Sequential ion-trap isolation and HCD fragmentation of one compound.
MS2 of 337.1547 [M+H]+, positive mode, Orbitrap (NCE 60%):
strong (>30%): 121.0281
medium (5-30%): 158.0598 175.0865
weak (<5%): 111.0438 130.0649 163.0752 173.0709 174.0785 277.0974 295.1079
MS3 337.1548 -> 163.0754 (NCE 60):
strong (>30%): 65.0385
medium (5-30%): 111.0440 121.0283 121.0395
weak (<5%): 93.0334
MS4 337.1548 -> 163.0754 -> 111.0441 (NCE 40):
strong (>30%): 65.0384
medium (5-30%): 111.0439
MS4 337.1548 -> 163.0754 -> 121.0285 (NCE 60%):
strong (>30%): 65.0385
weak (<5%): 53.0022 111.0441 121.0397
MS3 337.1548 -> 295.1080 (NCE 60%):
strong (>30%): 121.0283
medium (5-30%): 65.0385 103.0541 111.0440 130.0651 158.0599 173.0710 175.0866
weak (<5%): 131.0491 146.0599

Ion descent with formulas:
C20H21N2O3+ -(C10H10N2O)-> C10H11O2+ -(C4H4)-> C6H7O2+
C20H21N2O3+ -(C10H10N2O)-> C10H11O2+ -(C3H6)-> C7H5O2+
C20H21N2O3+ -(C3H6)-> C17H15N2O3+
FORMULA	C20H20N2O3
SMILES	CC(C)Oc1ccc(C(=O)NCc2cncc(-c3ccoc3)c2)cc1
